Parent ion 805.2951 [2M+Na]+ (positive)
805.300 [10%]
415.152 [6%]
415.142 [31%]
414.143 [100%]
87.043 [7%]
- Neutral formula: C22H21N3O4
- Best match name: (2S)-3-(1H-indol-3-yl)-2-{[4-(2-oxopyrrolidin-1-yl)phenyl]formamido}propanoic acid
- Structure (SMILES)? O=C(NC(Cc1c[nH]c2ccccc12)C(=O)O)c1ccc(N2CCCC2=O)cc1
- Instrument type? Bruker timsTOF Pro 2
- Which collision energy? 20 eV
- CCS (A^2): 271.2
